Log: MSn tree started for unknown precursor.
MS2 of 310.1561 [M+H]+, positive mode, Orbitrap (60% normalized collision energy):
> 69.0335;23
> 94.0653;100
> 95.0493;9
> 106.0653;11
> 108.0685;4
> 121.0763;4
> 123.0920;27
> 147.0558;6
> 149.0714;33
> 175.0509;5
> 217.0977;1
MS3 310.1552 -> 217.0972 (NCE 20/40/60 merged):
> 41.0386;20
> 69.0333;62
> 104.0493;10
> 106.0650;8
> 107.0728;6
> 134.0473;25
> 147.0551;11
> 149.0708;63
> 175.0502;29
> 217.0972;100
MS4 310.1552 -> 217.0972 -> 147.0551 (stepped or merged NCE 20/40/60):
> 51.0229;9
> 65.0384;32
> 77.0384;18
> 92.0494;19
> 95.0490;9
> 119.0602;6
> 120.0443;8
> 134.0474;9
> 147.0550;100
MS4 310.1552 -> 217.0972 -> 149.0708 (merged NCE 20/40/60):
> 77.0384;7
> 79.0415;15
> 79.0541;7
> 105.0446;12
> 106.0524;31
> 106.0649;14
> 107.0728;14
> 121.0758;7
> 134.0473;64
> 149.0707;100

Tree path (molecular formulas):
C18H20N3O2+ -(C6H7N)-> C12H13N2O2+ -(C4H6O)-> C8H7N2O+
C18H20N3O2+ -(C6H7N)-> C12H13N2O2+ -(C4H4O)-> C8H9N2O+
FORMULA	C18H19N3O2
SMILES	Cc1c(NC(=O)Nc2ccccc2)cccc1NC(=O)C1CC1
